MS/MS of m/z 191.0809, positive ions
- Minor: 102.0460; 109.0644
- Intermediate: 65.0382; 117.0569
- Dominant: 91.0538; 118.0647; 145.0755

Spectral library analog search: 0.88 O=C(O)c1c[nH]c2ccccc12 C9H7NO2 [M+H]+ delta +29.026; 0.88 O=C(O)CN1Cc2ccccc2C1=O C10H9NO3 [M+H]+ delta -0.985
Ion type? [M+H]+
Give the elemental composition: C10H10N2O2
Structural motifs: carboxylic acid; benzene ring; pyrazole
Can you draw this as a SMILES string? Cn1nc(CC(=O)O)c2ccccc21
Which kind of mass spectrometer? Orbitrap ID-X
Energy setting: NCE 60
